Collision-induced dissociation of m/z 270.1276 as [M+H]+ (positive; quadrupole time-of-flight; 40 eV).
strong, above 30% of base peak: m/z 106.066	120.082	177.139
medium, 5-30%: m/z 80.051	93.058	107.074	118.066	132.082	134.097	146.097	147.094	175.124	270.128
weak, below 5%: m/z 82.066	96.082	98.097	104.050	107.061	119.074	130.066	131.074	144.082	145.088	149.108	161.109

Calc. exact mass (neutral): 269.1198
Formula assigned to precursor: C12H20N3O2S+
Which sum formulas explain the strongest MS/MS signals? 177.139 C11H17N2+, 175.124 C11H15N2+, 146.097 C10H12N+, 134.097 C9H12N+, 132.082 C9H10N+, 120.082 C8H10N+, 106.066 C7H8N+, 80.051 C5H6N+
What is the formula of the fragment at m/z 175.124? C11H15N2+
From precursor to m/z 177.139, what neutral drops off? CH3NO2S
Proposed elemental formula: C12H19N3O2S
How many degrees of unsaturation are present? 5
Detected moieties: sulfonamide, pyridine
SMILES: CNS(=O)(=O)N1CCCC(c2ccncc2)CC1
